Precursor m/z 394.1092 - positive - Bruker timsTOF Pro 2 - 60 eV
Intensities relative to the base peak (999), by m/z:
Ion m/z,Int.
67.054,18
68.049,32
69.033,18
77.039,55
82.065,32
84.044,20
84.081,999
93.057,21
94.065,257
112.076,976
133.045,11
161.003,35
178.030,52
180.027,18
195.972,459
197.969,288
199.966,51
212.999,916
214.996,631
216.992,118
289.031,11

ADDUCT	[M+H]+
PRECURSOR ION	C19H22Cl2N3O2+
FRAGMENTS	212.999 C9H7Cl2N2+; 112.076 C6H10NO+; 84.081 C5H10N+
DIAGNOSTIC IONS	84.081 = tetrahydropyridinium (piperidine type), 77.039 = phenyl
FORMULA	C19H21Cl2N3O2
RDBE	10
GROUPS	amide; benzene ring; pyridine; piperidine; aryl chloride
SMILES	CCCC(=O)N1CCC(C(=O)Nc2ccc3c(Cl)cc(Cl)cc3n2)CC1
